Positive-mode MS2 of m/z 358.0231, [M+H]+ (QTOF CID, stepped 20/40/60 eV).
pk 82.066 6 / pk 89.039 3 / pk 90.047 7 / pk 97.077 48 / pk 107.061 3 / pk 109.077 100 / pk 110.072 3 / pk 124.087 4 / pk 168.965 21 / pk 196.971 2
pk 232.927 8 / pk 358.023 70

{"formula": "C13H16BrN3O2S", "smiles": "C(NS(=O)(=O)c1cc(C)cc(Br)c1)c1cnn(C)c1C"}
